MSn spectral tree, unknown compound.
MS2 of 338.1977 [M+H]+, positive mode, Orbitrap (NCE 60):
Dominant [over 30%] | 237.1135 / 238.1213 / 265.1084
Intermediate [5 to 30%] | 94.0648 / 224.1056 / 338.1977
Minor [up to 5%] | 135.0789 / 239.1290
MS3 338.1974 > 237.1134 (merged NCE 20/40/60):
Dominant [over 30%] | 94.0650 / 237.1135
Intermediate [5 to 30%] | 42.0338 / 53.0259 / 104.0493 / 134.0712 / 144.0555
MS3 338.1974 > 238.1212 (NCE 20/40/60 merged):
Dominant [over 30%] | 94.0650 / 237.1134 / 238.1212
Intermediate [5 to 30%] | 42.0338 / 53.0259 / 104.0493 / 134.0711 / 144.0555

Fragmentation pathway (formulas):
C19H24N5O+ -(C5H11NO)-> C14H13N4+
C19H24N5O+ -(C5H10NO)-> C14H14N4+
{"formula": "C19H23N5O", "name": "N-BUTYL-2-{5,7-DIMETHYL-2-PHENYL-[1,2,4]TRIAZOLO[1,5-A]PYRIMIDIN-6-YL}ACETAMIDE", "smiles": "CCCCNC(=O)Cc1c(C)nc2nc(-c3ccccc3)nn2c1C"}
